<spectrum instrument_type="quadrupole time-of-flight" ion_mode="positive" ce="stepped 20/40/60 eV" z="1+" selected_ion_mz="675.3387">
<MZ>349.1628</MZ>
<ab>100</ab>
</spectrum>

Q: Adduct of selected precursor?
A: [2M+Na]+
Q: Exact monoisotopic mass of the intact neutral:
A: 326.1743
Q: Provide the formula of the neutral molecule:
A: C18H22N4O2
Q: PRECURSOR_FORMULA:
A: C36H44N8NaO4+
Q: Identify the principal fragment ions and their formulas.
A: 349.1628 C18H22N4NaO2+
